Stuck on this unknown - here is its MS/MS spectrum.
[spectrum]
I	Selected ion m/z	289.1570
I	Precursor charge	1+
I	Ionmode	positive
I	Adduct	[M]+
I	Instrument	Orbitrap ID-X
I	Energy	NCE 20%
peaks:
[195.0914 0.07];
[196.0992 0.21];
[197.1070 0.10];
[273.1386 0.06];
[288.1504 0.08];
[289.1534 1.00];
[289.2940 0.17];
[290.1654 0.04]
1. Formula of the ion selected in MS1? C19H19N3+
2. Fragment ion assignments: 288.1504 C19H18N3+; 273.1386 C19H17N2+; 197.1070 C13H13N2+; 196.0992 C13H12N2+; 195.0914 C13H11N2+
3. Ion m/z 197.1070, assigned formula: C13H13N2+
4. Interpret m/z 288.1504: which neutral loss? H
5. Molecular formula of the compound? C19H19N3
6. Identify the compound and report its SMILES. C(c1ccc(N)cc1)(c1ccc(N)cc1)c1ccc(N)cc1
